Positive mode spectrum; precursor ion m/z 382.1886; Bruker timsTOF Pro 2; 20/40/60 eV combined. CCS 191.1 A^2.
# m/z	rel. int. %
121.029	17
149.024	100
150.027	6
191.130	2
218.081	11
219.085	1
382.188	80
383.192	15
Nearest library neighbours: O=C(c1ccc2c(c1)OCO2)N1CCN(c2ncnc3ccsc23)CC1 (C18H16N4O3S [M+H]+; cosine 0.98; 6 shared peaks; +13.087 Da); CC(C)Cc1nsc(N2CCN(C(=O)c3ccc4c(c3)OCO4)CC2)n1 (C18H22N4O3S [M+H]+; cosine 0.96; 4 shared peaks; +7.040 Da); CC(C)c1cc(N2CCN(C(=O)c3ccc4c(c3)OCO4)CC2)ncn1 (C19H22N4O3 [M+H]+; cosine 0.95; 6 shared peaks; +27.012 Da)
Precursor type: [M+H]+
Candidate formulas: C12H25ClFN9O2 (+2.5 ppm), C10H21F6N9 (-2.9 ppm), C20H23N5O3 (+3.2 ppm), C12H27N7O5S (+4.9 ppm), C11H26F3N5O6 (-5.8 ppm); 58 CHNOPSFCl formulas within 10 ppm
Molecular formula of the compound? C20H23N5O3
Note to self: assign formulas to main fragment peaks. 218.081 C12H12NO3+, 149.024 C8H5O3+, 121.029 C7H5O2+
Groups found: amide, benzene ring, piperazine, pyrimidine
Top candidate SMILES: Nc1nc2c(c(N3CCN(C(=O)c4ccc5c(c4)OCO5)CC3)n1)CCCC2
Identify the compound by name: 4-[4-(1,3-dioxaindane-5-carbonyl)piperazin-1-yl]-5,6,7,8-tetrahydroquinazolin-2-amine
